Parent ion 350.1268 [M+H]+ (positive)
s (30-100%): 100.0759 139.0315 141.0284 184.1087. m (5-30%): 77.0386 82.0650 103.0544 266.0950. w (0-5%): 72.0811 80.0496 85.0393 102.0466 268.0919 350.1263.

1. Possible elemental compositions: C17H20ClN3O3 (+0.6 ppm), C11H23F3N3O2PS (-1.6 ppm), C8H25ClN7O2PS (-6.1 ppm), C9H25FN5O2PS2 (+6.9 ppm), C10H14F3N9O2 (-7.8 ppm); 80 CHNOPSFCl formulas within 10 ppm
2. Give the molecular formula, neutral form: C17H20ClN3O3
3. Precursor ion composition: C17H21ClN3O3+
4. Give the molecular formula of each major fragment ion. 266.0950 C14H17ClNO2+; 184.1087 C8H14N3O2+; 139.0315 C8H8Cl+; 103.0544 C8H7+; 100.0759 C5H10NO+; 82.0650 C5H8N+; 77.0386 C6H5+
5. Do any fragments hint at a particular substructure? 100.0759 = methylene-morpholinium, 77.0386 = phenyl
6. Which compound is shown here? 2-(2-chloro-3-methylphenyl)-1-[(2R,3S)-2-methyl-3-(3-methyl-1,2,4-oxadiazol-5-yl)morpholin-4-yl]ethan-1-one
7. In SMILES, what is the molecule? Cc1noc(C2C(C)OCCN2C(=O)Cc2cccc(C)c2Cl)n1
8. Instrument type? Bruker timsTOF Pro 2
9. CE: 20/40/60 eV combined
10. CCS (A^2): 177.1
